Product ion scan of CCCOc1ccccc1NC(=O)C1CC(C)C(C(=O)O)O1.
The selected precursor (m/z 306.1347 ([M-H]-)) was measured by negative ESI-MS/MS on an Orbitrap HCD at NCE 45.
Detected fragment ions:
M/Z | height | assignment
:-: | :-: | :-:
57.034 | 18 | C3H5O-
99.045 | 11 | C5H7O2-
107.037 | 28 | C6H5NO-
108.045 | 61 | C6H6NO-
118.029 | 13 | C7H4NO-
134.024 | 100 | C7H4NO2-
162.055 | 12 | C9H8NO2-
220.097 | 19 | C12H14NO3-
